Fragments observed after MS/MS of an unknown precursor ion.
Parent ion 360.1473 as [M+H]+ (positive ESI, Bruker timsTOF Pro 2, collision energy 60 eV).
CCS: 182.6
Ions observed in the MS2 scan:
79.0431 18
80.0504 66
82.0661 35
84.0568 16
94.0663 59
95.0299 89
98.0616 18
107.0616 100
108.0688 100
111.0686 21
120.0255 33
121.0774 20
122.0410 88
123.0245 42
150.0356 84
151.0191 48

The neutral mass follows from [M+H]+ as 360.1473 - 1.0073 = 359.1400 Da.
Elemental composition C17H18FN5O3 (+1.8 ppm, RDBE 11), picked from 67 formulas within 10 ppm.
Main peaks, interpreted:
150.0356 C8H5FNO+, loss of C9H14N4O2
122.0410 C7H5FN+, loss of C10H14N4O3
120.0255 C7H3FN+, loss of C10H16N4O3
98.0616 C5H8NO+, loss of C12H11FN4O2
84.0568 C3H6N3+, loss of C14H13FN2O3
82.0661 C5H8N+, loss of C12H11FN4O3
Substructures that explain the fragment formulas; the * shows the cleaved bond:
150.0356 *Cc1noc2ccc(F)cc12
98.0616 *C1CN(*)CC1OC
84.0568 *c1cn(C)nn1
The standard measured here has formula C17H18FN5O3 and structure COC1CN(C(=O)Cc2noc3ccc(F)cc23)CC1c1cn(C)nn1.
